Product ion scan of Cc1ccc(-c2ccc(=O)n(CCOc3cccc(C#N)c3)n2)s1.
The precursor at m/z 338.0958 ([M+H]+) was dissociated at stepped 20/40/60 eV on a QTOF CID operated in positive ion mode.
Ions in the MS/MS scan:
<peaks>
135.0271	4
148.0228	6
149.0305	3
150.0377	7
157.0764	9
178.0324	3
186.0789	4 [C11H10N2O+]
189.0121	5 [C9H5N2OS+]
191.0643	4 [C10H11N2S+]
193.0438	8 [C9H9N2OS+]
219.0591	100 [C11H11N2OS+]
338.0963	57 [C18H16N3O2S+]
</peaks>
CCS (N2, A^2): 185.2
